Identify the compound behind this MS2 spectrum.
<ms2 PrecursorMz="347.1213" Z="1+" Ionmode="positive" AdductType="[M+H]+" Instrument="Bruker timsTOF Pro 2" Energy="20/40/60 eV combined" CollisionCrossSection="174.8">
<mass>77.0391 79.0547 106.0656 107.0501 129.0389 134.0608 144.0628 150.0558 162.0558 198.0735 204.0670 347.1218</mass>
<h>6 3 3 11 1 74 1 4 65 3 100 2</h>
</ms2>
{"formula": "C18H16F2N2O3", "smiles": "CN(C(=O)CCN1C(=O)COc2ccccc21)c1c(F)cccc1F"}
